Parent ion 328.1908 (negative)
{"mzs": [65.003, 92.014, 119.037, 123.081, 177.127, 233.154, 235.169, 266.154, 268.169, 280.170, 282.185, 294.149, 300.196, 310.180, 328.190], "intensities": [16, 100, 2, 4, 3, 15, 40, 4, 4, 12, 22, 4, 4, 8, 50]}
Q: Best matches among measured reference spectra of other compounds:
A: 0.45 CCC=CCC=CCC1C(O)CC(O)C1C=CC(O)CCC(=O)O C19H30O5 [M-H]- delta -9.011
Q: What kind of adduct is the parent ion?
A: [M-H]-
Q: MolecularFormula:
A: C20H27NO3
Q: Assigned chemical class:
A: Steroids and steroid derivatives / Estrane steroids
Q: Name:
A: Trilostane
Q: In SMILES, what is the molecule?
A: CC12CCC3C(CCC45OC4C(O)=C(C#N)CC35C)C1CCC2O
Q: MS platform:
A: Orbitrap ID-X
Q: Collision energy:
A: 45% (normalized)
